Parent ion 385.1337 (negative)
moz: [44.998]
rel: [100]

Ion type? [M+HCOO]-. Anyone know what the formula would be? C18H20N4OS. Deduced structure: Cn1cc(-c2ccc(CCNC(=O)NCc3ccccc3)s2)cn1. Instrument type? Orbitrap ID-X. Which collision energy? NCE 60.
